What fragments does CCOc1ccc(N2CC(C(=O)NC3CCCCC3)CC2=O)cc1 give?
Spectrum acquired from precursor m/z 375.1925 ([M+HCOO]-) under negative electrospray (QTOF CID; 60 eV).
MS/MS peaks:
strong (>30%): 152.1079 180.1029
medium (5-30%): 134.0236
Collision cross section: 273.4
